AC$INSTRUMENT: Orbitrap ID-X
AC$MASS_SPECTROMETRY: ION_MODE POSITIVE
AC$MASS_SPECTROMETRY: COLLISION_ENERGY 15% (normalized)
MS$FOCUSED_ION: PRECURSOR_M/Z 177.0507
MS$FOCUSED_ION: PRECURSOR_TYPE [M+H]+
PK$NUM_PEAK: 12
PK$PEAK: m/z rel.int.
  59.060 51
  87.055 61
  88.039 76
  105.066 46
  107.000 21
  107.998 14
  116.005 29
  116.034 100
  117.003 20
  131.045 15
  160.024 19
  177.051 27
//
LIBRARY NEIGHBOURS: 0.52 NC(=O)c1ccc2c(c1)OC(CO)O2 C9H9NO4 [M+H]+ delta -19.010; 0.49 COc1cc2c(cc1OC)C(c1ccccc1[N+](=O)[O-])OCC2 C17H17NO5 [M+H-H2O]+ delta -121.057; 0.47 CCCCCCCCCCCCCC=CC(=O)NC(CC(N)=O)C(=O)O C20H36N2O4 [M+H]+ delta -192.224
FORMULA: C5H8N2O5
CLASS: Carboxylic acids and derivatives / Amino acids, peptides, and analogues
NP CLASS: Amino acids and Peptides > Small peptides > Aminoacids
SMILES: NC(CNC(=O)C(=O)O)C(=O)O
NAME: Dencichin
MAIN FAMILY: Fabaceae
